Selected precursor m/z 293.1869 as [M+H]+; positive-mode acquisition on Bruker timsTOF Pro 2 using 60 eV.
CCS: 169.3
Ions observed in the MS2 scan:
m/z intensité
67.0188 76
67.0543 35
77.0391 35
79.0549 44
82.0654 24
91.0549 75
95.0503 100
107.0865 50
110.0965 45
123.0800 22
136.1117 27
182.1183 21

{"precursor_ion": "C16H25N2O3+", "fragments": "110.0965 C7H12N+, 107.0865 C8H11+, 95.0503 C6H7O+, 91.0549 C7H7+, 79.0549 C6H7+, 77.0391 C6H5+, 67.0543 C5H7+, 67.0188 C4H3O+", "formula": "C16H24N2O3", "smiles": "NC(=O)C1CCOC1C1CCN(C(=O)C=C2CCC2)CC1"}
